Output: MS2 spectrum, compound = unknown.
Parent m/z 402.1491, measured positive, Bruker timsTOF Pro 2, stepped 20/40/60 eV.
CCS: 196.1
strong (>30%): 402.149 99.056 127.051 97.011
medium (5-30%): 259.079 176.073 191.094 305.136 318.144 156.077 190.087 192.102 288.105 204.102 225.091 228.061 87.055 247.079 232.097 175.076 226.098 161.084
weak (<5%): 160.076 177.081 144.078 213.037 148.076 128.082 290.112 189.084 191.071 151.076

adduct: [M+H]+
neutral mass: 401.1409
precursor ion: C20H24N3O4S+
fragments: 127.051 C5H7N2O2+; 99.056 C4H7N2O+; 97.011 C5H5S+
formula: C20H23N3O4S
rdbe: 11
groups: amide, methoxy, tertiary amine, urea, benzene ring, thiophene
smiles: COc1cc2c(cc1OC)C(c1cccs1)N(CC(=O)N1CCNC1=O)CC2
